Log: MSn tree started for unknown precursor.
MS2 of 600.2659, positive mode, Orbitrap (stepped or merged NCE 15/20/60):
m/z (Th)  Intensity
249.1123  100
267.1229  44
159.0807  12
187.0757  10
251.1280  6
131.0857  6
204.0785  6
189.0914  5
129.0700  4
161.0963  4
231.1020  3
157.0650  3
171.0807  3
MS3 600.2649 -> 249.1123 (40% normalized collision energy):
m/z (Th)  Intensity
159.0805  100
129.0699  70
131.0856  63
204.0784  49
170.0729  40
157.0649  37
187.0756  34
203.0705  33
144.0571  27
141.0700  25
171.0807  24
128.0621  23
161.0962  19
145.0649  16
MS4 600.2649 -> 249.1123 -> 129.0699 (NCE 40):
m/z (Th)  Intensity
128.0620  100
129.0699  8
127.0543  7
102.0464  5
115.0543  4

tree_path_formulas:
C28H42NO13+ -(C14H25NO9)-> C14H17O4+
adduct	[M+NH4]+
formula	C28H38O13
class	Lignan glycosides
np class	Shikimates and Phenylpropanoids > Lignans
name	(-)-Lyoniresinol 9'-O-glucoside
smiles	C1(O)C(CO)OC(OCC2C(CO)Cc3cc(OC)c(O)c(OC)c3C2c2cc(OC)c(O)c(OC)c2)C(O)C1O
